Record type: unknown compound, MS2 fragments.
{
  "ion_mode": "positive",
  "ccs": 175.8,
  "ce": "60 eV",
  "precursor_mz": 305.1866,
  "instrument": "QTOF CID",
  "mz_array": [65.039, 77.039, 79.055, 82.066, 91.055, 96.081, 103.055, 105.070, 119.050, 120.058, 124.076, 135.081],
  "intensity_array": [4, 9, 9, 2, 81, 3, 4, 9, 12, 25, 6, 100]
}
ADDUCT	[M+H]+
FORMULA	C17H24N2O3
GROUPS	methoxy; urea; benzene ring; morpholine
SMILES	COc1ccc(CNC(=O)N2CCOCC2C2CC2)cc1C
